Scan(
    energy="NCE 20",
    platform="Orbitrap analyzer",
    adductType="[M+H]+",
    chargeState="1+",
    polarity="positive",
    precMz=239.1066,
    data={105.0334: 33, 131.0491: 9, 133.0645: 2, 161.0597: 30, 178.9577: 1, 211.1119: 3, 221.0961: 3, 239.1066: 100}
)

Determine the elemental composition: C16H14O2
Annotated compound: 4-Methoxychalcone
Enter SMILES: COc1ccc(C=CC(=O)c2ccccc2)cc1
What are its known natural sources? Ficus lyrata
